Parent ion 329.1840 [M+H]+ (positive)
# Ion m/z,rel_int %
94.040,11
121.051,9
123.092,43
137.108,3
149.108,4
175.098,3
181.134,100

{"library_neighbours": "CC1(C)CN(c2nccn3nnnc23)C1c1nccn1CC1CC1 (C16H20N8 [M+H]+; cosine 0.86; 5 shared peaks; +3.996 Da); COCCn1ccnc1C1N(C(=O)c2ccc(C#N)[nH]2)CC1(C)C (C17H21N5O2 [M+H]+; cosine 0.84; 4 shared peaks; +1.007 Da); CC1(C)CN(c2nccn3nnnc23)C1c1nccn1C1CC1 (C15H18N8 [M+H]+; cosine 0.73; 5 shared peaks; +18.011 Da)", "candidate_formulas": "C13H29ClN2O5 (+0.7 ppm), C14H24F4N2O2 (-2.0 ppm), C15H20N8O (+2.2 ppm), C15H28F3O2P (-3.6 ppm), C13H30Cl2N4O (-9.0 ppm); 34 CHNOPSFCl formulas within 10 ppm", "formula": "C15H20N8O", "fragments": "181.134 C10H17N2O+; 149.108 C9H13N2+; 123.092 C7H11N2+", "groups": "methoxy, imidazole", "smiles": "COCCn1ccnc1C1N(c2nccn3nnnc23)CC1(C)C", "instrument": "Bruker timsTOF Pro 2", "collision_energy": "40 eV", "ccs": "173.7"}
